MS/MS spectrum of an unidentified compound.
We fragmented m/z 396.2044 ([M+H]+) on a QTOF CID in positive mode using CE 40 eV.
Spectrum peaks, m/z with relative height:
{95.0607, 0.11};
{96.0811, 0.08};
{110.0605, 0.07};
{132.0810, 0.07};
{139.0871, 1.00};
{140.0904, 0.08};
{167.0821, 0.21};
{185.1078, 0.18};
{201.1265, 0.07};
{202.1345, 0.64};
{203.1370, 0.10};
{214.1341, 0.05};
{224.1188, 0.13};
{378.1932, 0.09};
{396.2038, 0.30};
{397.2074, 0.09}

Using [M+H]+, the arithmetic 396.2044 - 1.0073 gives 395.1971 Da for M.
62 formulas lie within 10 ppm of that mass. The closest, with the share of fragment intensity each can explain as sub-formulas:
C12H27FN9O3P +3.2 ppm, 97%
C21H25N5O3 +3.5 ppm, 94%
C16H23F2N9O -5.7 ppm, 97%
C15H26N9O2P +6.1 ppm, 97%
Parsimony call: C21H25N5O3 (+3.5 ppm, RDBE 12) beats C16H23F2N9O, which covers the fragments equally but needs more heteroatom kinds.
Taking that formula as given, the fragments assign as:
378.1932 C21H24N5O2+, loss of water (H2O)
224.1188 C14H14N3+, loss of C7H12N2O3
202.1345 C12H16N3+, loss of C9H10N2O3
185.1078 C12H13N2+, loss of C9H13N3O3
167.0821 C8H11N2O2+, loss of C13H15N3O
139.0871 C7H11N2O+, loss of C14H15N3O2
95.0607 C5H7N2+, loss of C16H19N3O3
All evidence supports C21H25N5O3 with the connectivity Cc1ccc(-n2nc(C)c(NC(=O)CN3C(=O)NC4(CCCC4)C3=O)c2C)cc1.
